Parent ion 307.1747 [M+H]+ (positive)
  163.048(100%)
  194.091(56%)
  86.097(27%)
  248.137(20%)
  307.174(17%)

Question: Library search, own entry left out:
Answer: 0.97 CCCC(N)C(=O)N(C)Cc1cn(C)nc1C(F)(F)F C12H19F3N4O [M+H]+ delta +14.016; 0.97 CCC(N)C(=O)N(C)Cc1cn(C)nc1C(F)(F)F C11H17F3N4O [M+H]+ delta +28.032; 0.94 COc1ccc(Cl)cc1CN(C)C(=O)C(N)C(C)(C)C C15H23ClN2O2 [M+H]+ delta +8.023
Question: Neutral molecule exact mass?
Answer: 306.1667
Question: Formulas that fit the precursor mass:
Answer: C13H21F3N4O (+2.2 ppm), C10H23ClN8O (-3.0 ppm), C11H18N10O (+3.0 ppm), C13H24F2N4S (-5.1 ppm), C16H20F2N4 (+5.9 ppm); 17 CHNOPSFCl formulas within 10 ppm
Question: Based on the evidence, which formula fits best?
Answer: C13H21F3N4O
Question: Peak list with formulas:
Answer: 248.137 C11H17F3N3+, 194.091 C7H11F3N3+, 163.048 C6H6F3N2+, 86.097 C5H12N+
Question: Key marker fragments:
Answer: 86.097 = leucine/isoleucine immonium
Question: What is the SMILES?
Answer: CCC(C)C(N)C(=O)N(C)Cc1cn(C)nc1C(F)(F)F
Question: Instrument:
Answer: Bruker timsTOF Pro 2
Question: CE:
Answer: 20 eV
Question: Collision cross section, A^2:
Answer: 167.3
